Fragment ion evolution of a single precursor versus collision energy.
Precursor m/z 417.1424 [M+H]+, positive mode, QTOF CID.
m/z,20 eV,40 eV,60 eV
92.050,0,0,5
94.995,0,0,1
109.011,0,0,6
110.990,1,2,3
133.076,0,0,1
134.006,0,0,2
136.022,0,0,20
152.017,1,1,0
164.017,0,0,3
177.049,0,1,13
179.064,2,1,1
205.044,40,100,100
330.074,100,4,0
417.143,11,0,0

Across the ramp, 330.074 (C16H16N3OS2+) is the base peak at the low end and 205.044 (C10H9N2OS+) at the high end.
Fragments: 330.074 C16H16N3OS2+, 205.044 C10H9N2OS+, 177.049 C9H9N2S+, 136.022 C7H6NS+
Formula: C20H24N4O2S2
Smiles: Cc1nc(C)c2c(C)c(C(=O)NCC(c3cccs3)N3CCOCC3)sc2n1
